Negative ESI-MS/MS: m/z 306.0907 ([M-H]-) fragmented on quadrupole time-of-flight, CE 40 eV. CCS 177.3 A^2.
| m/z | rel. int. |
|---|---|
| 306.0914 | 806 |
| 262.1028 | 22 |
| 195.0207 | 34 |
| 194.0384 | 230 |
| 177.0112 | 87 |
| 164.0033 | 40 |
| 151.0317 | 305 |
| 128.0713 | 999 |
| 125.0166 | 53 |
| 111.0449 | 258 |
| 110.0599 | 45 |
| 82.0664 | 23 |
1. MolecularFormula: C16H18ClNO3
2. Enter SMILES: O=C(O)C1CCC(NC(=O)C2CC2c2ccc(Cl)cc2)C1
